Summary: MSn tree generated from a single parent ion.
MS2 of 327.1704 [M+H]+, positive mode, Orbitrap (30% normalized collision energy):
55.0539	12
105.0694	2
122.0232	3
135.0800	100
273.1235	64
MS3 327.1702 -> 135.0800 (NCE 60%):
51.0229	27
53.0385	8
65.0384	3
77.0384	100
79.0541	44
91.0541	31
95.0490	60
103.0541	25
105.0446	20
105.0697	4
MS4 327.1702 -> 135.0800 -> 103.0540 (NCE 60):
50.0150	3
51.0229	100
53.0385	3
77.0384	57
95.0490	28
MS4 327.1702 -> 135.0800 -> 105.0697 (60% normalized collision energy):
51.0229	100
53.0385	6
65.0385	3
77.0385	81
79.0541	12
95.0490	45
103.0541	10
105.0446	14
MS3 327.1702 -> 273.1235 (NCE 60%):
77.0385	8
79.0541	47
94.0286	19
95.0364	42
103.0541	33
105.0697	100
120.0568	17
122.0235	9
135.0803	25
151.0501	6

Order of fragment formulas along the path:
C19H23N2O3+ -(C10H12N2O2)-> C9H11O+ -(CH4O)-> C8H7+
C19H23N2O3+ -(C10H12N2O2)-> C9H11O+ -(CH2O)-> C8H9+
C19H23N2O3+ -(C4H6)-> C15H17N2O3+
What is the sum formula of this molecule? C19H22N2O3
Structure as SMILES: COc1ccccc1CCNC(=O)c1ccnc(OCC2CC2)c1
